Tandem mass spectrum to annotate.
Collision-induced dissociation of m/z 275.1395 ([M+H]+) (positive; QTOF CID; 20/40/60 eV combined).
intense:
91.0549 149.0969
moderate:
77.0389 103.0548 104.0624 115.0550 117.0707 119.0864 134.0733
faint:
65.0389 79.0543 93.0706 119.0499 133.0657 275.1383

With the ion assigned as [M+H]+, the free molecule has mass 275.1395 - 1.0073 = 274.1322.
10 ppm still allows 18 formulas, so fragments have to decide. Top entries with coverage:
C15H18N2O3 +1.8 ppm, 100%
C13H23O4P -4.3 ppm, 84%
C9H19N6O2P +5.5 ppm, 96%
C8H15FN8O2 +7.4 ppm, 100%
Equal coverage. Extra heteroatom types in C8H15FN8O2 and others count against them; C15H18N2O3 stands (+1.8 ppm, RDBE 8).
Fragments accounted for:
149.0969 C10H13O+, loss of C5H6N2O2
134.0733 C9H10O+, loss of C6H9N2O2
119.0864 C9H11+, loss of C6H8N2O3
117.0707 C9H9+, loss of C6H10N2O3
91.0549 C7H7+, loss of C8H12N2O3; benzyl/tropylium
Possible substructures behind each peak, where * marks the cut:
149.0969 *CCc1cc(C)ccc1OC
134.0733 *Cc1cc(C)ccc1OC
119.0864 *CCc1cc(C)ccc1*
117.0707 *CCc1cc(C)ccc1*
Compound: N-[2-(2-methoxy-5-methylphenyl)ethyl]-3-methyl-1,2-oxazole-5-carboxamide. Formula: C15H18N2O3. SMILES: COc1ccc(C)cc1CCNC(=O)c1cc(C)no1.
